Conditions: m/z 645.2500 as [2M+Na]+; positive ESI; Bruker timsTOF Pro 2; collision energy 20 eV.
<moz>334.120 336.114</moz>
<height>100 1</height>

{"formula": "C14H21N3O3S"}
